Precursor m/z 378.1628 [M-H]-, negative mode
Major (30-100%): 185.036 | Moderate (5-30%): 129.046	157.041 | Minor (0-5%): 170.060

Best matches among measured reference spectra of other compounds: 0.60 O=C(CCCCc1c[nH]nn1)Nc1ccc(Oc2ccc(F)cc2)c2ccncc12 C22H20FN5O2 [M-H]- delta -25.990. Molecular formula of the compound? C22H22FN3O2. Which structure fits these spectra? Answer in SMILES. CC1CC(C(=O)Nc2ccc(Oc3ccc(F)cc3)c3ccncc23)CCN1. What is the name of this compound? rac-(2R,4R)-N-[5-(4-fluorophenoxy)isoquinolin-8-yl]-2-methylpiperidine-4-carboxamide. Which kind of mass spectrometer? Bruker timsTOF Pro 2. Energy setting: 60 eV. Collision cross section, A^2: 199.9.
